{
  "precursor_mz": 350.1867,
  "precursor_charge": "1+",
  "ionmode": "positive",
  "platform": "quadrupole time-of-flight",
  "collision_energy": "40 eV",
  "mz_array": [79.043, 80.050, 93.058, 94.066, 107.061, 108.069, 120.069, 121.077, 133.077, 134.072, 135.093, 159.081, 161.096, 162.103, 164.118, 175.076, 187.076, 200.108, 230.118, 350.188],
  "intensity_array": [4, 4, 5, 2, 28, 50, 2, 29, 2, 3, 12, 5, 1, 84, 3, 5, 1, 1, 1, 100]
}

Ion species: [M+H]+. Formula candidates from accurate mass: C21H23N3O2 (+1.1 ppm), C16H26F3N3S (-1.5 ppm), C13H24F5N3O2 (+1.6 ppm), C14H28N3O5P (+7.9 ppm), C18H27N3O2S (-8.5 ppm); 39 CHNOPSFCl formulas within 10 ppm. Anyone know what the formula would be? C21H23N3O2. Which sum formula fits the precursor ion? C21H24N3O2+. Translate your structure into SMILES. Cc1ccc2c(CN3CCN(c4ccncc4)CC3)cc(=O)oc2c1C.
